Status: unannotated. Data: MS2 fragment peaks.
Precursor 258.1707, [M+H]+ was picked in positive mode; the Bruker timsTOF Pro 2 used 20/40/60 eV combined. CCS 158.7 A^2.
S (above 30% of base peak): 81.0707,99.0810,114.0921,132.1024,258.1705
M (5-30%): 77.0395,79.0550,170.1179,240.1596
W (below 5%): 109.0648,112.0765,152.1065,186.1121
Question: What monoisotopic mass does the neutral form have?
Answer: 257.1627
Question: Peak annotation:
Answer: 114.0921 C6H12NO+; 99.0810 C6H11O+; 81.0707 C6H9+
Question: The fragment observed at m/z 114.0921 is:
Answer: C6H12NO+
Question: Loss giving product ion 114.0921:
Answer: C7H12O3
Question: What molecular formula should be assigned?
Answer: C13H23NO4
Question: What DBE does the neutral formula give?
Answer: 3
Question: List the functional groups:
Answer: amide, alcohol, morpholine
Question: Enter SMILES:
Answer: CCC1CCC(C(=O)N2CCOC(C(C)O)C2)O1
Question: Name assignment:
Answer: 1-[4-(5-ethyloxolane-2-carbonyl)morpholin-2-yl]ethan-1-ol
